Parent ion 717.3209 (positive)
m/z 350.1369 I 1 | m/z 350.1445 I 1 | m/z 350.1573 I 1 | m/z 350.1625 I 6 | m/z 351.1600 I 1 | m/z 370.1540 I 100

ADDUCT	[2M+Na]+
NEUTRAL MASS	347.1645
FORMULA	C18H22FN3O3
FRAGMENTS	370.1540 C18H22FN3NaO3+
INSTRUMENT	Bruker timsTOF Pro 2
COLLISION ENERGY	40 eV
CCS	255.4
